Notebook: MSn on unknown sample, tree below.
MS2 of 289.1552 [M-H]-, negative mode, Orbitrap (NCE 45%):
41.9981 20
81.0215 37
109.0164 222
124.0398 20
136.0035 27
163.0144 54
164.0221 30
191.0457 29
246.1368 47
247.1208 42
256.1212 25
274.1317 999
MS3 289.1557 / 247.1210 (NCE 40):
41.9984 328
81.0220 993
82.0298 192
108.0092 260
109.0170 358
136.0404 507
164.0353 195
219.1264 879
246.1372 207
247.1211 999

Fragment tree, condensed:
C16H21N2O3-, minus C2H4N gives C14H17NO3-
Formula: C16H22N2O3
Smiles: O(C)c1c[nH]c(C(=O)NC2CC2C2CCCCC2)cc1=O
